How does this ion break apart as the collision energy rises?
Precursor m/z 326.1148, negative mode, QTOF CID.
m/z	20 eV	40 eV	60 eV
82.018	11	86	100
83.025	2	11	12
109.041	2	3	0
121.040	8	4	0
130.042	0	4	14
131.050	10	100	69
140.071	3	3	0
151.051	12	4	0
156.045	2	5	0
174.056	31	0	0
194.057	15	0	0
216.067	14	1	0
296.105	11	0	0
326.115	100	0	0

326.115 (C17H16N3O4-) dominates at low energy and 82.018 (C3H2N2O-) at high energy.
How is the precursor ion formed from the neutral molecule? [M-H]-. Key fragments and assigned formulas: 296.105 C16H14N3O3-, 216.067 C12H10NO3-, 194.057 C8H8N3O3-, 174.056 C10H8NO2-, 151.051 C7H7N2O2-, 131.050 C9H7O-, 83.025 C3H3N2O-, 82.018 C3H2N2O-. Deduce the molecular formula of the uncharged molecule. C17H17N3O4. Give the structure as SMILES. C1(Oc2cn[nH]c2)COCC1NC(=O)c1c(C)oc2ccccc12. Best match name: 2-methyl-N-[(3S,4S)-4-(1H-pyrazol-4-yloxy)oxolan-3-yl]-1-benzofuran-3-carboxamide.
